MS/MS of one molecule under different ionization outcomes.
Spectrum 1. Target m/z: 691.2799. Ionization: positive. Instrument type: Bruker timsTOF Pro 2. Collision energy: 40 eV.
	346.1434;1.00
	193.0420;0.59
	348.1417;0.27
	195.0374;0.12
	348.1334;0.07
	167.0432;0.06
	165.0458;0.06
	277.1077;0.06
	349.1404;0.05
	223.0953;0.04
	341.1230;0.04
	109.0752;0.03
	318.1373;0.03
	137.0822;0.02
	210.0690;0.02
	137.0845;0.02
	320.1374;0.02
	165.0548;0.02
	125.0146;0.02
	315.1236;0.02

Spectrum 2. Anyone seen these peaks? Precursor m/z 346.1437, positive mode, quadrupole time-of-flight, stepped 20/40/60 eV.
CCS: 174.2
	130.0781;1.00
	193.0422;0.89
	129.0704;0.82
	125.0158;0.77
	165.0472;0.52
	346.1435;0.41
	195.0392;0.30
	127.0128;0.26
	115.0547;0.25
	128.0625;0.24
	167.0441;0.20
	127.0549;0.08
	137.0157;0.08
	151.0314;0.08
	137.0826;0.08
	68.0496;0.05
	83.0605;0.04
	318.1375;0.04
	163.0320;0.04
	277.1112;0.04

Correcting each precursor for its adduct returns 345.1363 from 691.2799 as [2M+H]+, 345.1364 from 346.1437 as [M+H]+.
{"formula": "C17H20ClN5O", "fragments": "from the [M+H]+ precursor, 193.0422 C11H10ClO+, 165.0472 C10H10Cl+, 130.0781 C10H10+, 129.0704 C10H9+, 125.0158 C7H6Cl+", "name": "(3R,4S)-1-{1-[(2-chlorophenyl)methyl]cyclopropanecarbonyl}-4-(1H-1,2,3-triazol-1-yl)pyrrolidin-3-amine", "smiles": "Clc1ccccc1CC1(C(=O)N2CC(N)C(n3ccnn3)C2)CC1"}
